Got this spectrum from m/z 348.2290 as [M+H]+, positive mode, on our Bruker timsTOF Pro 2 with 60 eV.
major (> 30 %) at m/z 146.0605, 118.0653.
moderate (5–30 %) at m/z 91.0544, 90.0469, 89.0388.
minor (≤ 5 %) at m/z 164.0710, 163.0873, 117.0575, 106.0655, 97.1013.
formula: C19H29N3O3
groups: amide, alcohol, aniline nitrogen, benzene ring
smiles: CC1CCC(NC(=O)CNc2ccc(CC(=O)NCCO)cc2)CC1
name: 2-[(4-{[(2-hydroxyethyl)carbamoyl]methyl}phenyl)amino]-N-(4-methylcyclohexyl)acetamide
